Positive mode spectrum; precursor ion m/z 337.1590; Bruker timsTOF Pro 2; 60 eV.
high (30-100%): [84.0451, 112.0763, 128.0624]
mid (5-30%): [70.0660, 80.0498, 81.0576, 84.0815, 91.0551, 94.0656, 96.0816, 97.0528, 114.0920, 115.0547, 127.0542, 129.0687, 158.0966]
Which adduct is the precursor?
[M+H]+
So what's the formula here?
C17H24N2O3S
Candidate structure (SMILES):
CC1CN(S(=O)(=O)N2CC=C(c3ccccc3)CC2)CC(C)O1
